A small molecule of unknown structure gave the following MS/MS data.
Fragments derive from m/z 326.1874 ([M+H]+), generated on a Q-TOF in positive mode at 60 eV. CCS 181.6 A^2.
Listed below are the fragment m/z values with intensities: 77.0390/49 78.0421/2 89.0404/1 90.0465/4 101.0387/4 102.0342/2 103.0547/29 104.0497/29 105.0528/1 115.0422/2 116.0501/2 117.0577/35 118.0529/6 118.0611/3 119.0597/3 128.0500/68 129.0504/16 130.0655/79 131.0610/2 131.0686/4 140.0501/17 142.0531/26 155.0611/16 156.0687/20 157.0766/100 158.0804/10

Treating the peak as [M+H]+ leaves a neutral of 326.1874 - 1.0073 = 325.1801 Da.
Q: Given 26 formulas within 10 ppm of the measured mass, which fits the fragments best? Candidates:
C12H23N9S +1.3 ppm, 86%
C19H23N3O2 +3.4 ppm, 92%
C14H21F2N7 -7.8 ppm, 86%
C12H20FN9O +8.1 ppm, 87%
C24H23N -9.0 ppm, 61%
Looks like C19H23N3O2 is the answer: fragments fit, +3.4 ppm, RDBE 10.
Subformula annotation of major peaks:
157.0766 C10H9N2+, loss of C9H15NO2
130.0655 C9H8N+, loss of C10H16N2O2
128.0500 C9H6N+, loss of C10H18N2O2
117.0577 C8H7N+, loss of C11H17N2O2
104.0497 C7H6N+, loss of C12H18N2O2
103.0547 C8H7+, loss of C11H17N3O2
77.0390 C6H5+, loss of C13H19N3O2; phenyl
Substructures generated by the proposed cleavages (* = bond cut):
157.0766 *Cc1cnn(-c2ccccc2)c1
77.0390 *c1ccccc1
The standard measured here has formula C19H23N3O2 and structure O=C(O)C1CC2CCCCC2N1Cc1cnn(-c2ccccc2)c1.
